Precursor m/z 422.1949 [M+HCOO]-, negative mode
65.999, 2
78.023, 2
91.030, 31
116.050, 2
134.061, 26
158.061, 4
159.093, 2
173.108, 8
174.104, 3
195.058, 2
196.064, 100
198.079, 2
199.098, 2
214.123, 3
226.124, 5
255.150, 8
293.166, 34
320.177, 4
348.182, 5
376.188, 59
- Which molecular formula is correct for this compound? C20H23N7O
- Which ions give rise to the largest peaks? 376.188 C20H22N7O-, 196.064 C10H6N5-, 134.061 C8H8NO-
- Annotation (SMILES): Cc1cccc(C(=O)NCC23CCCC2CN(c2ccc4nnnn4n2)C3)c1
- Instrument: Bruker timsTOF Pro 2
- Which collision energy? 40 eV
- Collision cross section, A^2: 200.4
